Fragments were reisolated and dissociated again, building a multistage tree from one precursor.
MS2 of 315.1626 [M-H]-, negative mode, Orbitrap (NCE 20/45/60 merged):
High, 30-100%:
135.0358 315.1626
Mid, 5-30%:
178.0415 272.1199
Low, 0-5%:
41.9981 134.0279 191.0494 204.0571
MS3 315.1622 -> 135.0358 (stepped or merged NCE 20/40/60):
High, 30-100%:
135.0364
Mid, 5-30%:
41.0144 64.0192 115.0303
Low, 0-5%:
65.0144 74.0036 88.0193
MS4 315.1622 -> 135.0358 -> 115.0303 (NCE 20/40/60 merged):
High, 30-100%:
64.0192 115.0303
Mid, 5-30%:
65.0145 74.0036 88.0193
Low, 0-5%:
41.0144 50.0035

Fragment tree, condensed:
C17H20FN4O- -(C10H16N2O)-> C7H4FN2- -(FH)-> C7H3N2-
{"formula": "C17H21FN4O", "smiles": "CN1CCC2(CCCN2C(=O)c2cc(F)cc3[nH]cnc23)CC1"}
